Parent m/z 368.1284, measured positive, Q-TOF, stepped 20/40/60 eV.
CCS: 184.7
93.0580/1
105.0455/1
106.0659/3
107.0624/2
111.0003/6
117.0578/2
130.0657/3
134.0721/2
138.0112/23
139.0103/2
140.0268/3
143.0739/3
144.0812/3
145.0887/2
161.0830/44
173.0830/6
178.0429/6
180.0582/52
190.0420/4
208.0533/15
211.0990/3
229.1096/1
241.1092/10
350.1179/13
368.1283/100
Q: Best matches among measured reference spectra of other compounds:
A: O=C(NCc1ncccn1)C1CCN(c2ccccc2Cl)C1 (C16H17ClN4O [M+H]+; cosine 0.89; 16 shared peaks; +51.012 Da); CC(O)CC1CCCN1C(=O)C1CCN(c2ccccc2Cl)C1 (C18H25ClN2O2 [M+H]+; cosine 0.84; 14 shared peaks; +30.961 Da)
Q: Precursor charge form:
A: [M+H]+
Q: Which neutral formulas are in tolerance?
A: C16H21N3O5S (+2.5 ppm), C19H18ClN5O (+3.1 ppm), C15H24F2NO3PS (+7.8 ppm); 97 CHNOPSFCl formulas within 10 ppm
Q: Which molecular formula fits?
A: C19H18ClN5O
Q: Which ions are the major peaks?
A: 350.1179 C19H17ClN5+; 241.1092 C13H13N4O+; 208.0533 C11H11ClNO+; 180.0582 C10H11ClN+; 173.0830 C9H9N4+; 161.0830 C8H9N4+; 138.0112 C7H5ClN+; 111.0003 C6H4Cl+
Q: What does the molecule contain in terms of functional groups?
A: amide; aniline nitrogen; benzene ring; pyridine; pyrrolidine; pyrazole; aryl chloride
Q: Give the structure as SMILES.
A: O=C(Nc1c[nH]nc1-c1ccccn1)C1CCN(c2ccccc2Cl)C1
